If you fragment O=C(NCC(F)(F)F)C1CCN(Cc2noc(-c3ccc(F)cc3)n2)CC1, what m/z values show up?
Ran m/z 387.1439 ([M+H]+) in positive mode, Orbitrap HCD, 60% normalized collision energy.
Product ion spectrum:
96.0804:26 180.0630:67 223.1050:100
